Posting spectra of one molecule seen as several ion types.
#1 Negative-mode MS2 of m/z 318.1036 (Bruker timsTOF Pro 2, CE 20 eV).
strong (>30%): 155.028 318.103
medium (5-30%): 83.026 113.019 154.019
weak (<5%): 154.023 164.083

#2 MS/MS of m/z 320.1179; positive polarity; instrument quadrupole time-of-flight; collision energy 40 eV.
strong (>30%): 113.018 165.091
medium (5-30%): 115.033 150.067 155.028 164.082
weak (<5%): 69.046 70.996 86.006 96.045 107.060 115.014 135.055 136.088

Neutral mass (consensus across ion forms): 319.1109 from 318.1036 as [M-H]-; 319.1106 from 320.1179 as [M+H]+
Question: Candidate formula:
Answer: C14H17N5O2S
Question: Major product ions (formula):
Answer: from the [M-H]- precursor, 164.083 C8H10N3O-, 155.028 C6H7N2OS-, 113.019 C4H5N2S-
Question: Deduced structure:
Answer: CC(=O)Nc1nc(CN2CCc3nn(C)c(=O)cc3C2)cs1
Question: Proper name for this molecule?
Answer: N-[4-({2-methyl-3-oxo-2H,3H,5H,6H,7H,8H-pyrido[4,3-c]pyridazin-6-yl}methyl)-1,3-thiazol-2-yl]acetamide
